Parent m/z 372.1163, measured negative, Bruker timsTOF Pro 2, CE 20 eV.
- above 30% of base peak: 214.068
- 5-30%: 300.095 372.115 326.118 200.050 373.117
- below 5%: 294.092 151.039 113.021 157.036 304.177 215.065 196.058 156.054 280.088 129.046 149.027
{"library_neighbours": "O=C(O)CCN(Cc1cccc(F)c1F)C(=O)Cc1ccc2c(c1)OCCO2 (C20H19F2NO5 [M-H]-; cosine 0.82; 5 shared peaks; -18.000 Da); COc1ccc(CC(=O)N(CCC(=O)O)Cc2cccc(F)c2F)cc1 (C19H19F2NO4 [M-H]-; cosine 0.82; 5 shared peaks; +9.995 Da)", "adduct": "[M-H]-", "formula": "C19H17F2N3O3", "precursor_ion": "C19H16F2N3O3-", "fragments": "300.095 C16H12F2N3O-; 214.068 C10H10F2NO2-", "smiles": "OC(=O)CCN(Cc1cccc(F)c1F)C(=O)Cc1c[nH]c2ncccc12", "name": "3-{N-[(2,3-difluorophenyl)methyl]-2-{1H-pyrrolo[2,3-b]pyridin-3-yl}acetamido}propanoic acid"}
